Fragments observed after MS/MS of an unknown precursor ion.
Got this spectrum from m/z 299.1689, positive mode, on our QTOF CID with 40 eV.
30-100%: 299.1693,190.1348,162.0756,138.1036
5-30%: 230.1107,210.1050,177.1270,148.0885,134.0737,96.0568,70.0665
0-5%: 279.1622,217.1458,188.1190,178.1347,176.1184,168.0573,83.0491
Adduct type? [M+H]+
Neutral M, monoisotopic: 298.1605
Which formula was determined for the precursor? C14H21F2N4O+
Key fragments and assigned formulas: 70.0665 C4H8N+
Fragment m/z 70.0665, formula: C4H8N+
To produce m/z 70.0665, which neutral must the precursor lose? C10H13F2N3O
Which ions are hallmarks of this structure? 70.0665 = pyrrolinium (proline/pyrrolidine immonium)
Neutral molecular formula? C14H20F2N4O
From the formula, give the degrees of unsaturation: 6
Groups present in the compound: amide; pyrrolidine
Identify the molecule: 2,2-difluoro-1-(2-{5H,6H,7H,8H,9H-[1,2,4]triazolo[4,3-a]azepin-3-yl}pyrrolidin-1-yl)propan-1-one
Which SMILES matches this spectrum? CC(F)(F)C(=O)N1CCCC1c1nnc2n1CCCCC2
